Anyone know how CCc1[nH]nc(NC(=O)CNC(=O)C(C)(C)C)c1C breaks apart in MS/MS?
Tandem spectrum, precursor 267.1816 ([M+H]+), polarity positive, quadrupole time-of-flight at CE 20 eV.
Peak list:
126.1029 -> 100
142.0864 -> 7
114.0915 -> 5
267.1814 -> 5
Ion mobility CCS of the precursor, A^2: 167.1
